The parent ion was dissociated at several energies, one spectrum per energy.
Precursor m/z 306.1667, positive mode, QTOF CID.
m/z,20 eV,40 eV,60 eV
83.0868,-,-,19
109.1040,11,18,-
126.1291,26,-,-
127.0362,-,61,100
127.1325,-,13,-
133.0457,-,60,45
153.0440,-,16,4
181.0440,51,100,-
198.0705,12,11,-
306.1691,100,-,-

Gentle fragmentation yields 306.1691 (C18H22F2NO+) as the main ion, while stronger fragmentation makes 127.0362 (C7H5F2+) the main ion.
{"adduct": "[M+H-H2O]+", "fragments": "127.0362 C7H5F2+, 126.1291 C8H16N+, 83.0868 C6H11+", "formula": "C18H23F2NO2", "name": "2-(2,6-difluorophenyl)-N-{[1-(hydroxymethyl)cyclohexyl]methyl}cyclopropane-1-carboxamide", "smiles": "O=C(NCC1(CO)CCCCC1)C1CC1c1c(F)cccc1F"}
